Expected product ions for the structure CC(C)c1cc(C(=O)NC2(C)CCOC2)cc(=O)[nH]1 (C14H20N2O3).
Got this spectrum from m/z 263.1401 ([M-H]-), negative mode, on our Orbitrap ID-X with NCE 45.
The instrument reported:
136.076;1.00
263.139;0.23
41.998;0.13
108.081;0.12
